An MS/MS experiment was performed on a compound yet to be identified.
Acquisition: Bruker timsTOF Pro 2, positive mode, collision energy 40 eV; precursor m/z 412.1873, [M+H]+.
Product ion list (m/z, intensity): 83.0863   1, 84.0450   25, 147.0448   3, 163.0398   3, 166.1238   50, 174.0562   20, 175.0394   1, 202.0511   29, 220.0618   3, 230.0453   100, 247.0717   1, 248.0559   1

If [M+H]+ is correct, the neutral compound is 412.1873 - 1.0073 = 411.1800 Da.
Entry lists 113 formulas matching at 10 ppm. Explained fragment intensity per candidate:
C15H25N9O3S -0.2 ppm, 99%
C14H27ClFN7O4 +0.8 ppm, 99%
C17H28F3N3O3S -0.8 ppm, 99%
C22H25N3O5 +1.5 ppm, 100%
C20H27F2N3O2S +2.0 ppm, 100%
Parsimony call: C22H25N3O5 (+1.5 ppm, RDBE 12) beats C20H27F2N3O2S, which covers the fragments equally but needs more heteroatom kinds.
Peak-by-peak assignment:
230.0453 C12H8NO4+, loss of C10H18N2O
202.0511 C11H8NO3+, loss of C11H18N2O2
174.0562 C10H8NO2+, loss of C12H18N2O3
166.1238 C10H16NO+, loss of C12H10N2O4
84.0450 C4H6NO+, loss of C18H20N2O4
Correct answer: O=C(NC1CC(=O)N(C2CCCCC2)C1)c1ncoc1-c1ccc2c(c1)OCCO2 with formula C22H25N3O5
